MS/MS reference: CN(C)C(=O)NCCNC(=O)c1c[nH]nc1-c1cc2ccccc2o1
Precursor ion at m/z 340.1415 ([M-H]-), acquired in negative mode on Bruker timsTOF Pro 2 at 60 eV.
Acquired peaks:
Ion m/z,norm. int.,Ion
101.0387,8,C8H5-
117.0340,2,C8H5O-
129.0342,12,
142.0294,3,
154.0421,5,
155.0497,4,
183.0569,25,C11H7N2O-
208.0517,100,C12H6N3O-
221.0596,4,
222.0663,15,C13H8N3O-
